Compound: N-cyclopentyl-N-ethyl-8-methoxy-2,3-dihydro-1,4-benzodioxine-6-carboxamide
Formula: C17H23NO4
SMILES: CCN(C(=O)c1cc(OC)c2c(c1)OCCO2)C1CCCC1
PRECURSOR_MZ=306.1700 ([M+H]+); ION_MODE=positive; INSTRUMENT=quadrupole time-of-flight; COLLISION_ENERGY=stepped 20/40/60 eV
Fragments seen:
137.024; 9% / 152.047; 11% / 165.055; 12% / 167.071; 36% / 192.066; 8% / 193.050; 83% / 238.108; 19% / 306.171; 100%
CCS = 174.3
